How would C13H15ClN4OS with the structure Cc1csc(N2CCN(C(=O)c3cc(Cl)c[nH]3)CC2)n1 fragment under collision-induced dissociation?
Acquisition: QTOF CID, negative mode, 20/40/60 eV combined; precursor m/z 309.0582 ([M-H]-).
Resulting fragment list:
dominant (over 30%): 99.997 309.059
intermediate (5 to 30%): 112.011 113.018 169.018 182.076 240.000
minor (up to 5%): 195.032 196.994
